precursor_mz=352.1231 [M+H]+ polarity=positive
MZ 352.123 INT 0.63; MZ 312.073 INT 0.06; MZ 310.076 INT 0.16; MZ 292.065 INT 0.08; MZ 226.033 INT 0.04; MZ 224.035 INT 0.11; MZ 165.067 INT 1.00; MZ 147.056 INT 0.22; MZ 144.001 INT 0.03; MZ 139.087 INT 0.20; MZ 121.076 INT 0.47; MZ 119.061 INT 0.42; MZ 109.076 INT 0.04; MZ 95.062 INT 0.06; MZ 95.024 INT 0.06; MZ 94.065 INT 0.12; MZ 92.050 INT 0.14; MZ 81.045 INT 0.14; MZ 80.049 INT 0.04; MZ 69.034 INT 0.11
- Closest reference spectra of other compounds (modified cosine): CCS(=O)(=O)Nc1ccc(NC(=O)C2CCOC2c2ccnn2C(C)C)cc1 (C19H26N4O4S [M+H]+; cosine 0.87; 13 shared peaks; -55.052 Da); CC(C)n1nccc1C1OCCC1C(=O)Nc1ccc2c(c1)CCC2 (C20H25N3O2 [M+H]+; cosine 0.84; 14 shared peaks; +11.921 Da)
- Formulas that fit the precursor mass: C12H22ClF4N3S (-0.2 ppm), C17H19ClFN3O2 (+2.4 ppm), C14H25NO5S2 (-4.5 ppm), C13H17F4N5S (+5.0 ppm), C10H15F6N5O2 (+8.1 ppm); 78 CHNOPSFCl formulas within 10 ppm
- State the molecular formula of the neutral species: C17H19ClFN3O2
- PRECURSOR_FORMULA: C17H20ClFN3O2+
- Unsaturation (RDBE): 9
- Structure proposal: CC(C)n1nccc1C1OCCC1C(=O)Nc1ccc(F)c(Cl)c1
- MS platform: Bruker timsTOF Pro 2
- Which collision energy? stepped 20/40/60 eV
- Collision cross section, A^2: 185.1
